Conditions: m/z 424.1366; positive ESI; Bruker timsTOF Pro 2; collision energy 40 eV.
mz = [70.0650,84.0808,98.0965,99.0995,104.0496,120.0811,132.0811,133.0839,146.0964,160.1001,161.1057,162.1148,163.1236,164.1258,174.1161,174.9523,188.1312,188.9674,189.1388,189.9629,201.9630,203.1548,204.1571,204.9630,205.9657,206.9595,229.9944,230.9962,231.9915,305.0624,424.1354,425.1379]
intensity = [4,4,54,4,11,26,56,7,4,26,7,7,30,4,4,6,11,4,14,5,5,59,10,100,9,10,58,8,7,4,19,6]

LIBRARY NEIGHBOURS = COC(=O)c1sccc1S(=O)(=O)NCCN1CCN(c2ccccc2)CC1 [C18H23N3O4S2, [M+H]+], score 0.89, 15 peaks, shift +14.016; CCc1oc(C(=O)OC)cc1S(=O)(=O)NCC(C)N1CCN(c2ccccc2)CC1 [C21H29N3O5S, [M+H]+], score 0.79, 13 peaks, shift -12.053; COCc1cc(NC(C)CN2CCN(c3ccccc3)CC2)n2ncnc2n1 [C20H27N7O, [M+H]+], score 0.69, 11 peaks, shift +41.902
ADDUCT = [M+H]+
CANDIDATE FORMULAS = C19H25N3O4S2 (+1.6 ppm), C12H23F2N3O11 (-1.8 ppm), C10H24Cl2FN9O4 (-4.5 ppm), C14H23F2N7O2S2 (-7.0 ppm), C13H23FN7O4PS (+9.3 ppm); 188 CHNOPSFCl formulas within 10 ppm
FORMULA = C19H25N3O4S2
FRAGMENTS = 229.9944 C8H8NO3S2+; 204.9630 C6H5O4S2+; 203.1548 C13H19N2+; 163.1236 C10H15N2+; 160.1001 C10H12N2+; 132.0811 C9H10N+; 120.0811 C8H10N+; 98.0965 C6H12N+
SMILES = COC(=O)c1sccc1S(=O)(=O)NCC(C)N1CCN(c2ccccc2)CC1
